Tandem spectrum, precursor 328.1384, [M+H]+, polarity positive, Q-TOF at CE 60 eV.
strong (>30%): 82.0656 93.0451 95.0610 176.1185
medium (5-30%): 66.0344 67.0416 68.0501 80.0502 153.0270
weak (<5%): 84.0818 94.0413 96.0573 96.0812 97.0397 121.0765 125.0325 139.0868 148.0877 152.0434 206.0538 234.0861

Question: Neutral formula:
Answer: C14H16F3N5O
Question: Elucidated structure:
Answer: FC(F)(F)Cc1nnc(C2CCCCN2Cc2cncnc2)o1
Question: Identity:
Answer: 5-({2-[5-(2,2,2-trifluoroethyl)-1,3,4-oxadiazol-2-yl]piperidin-1-yl}methyl)pyrimidine
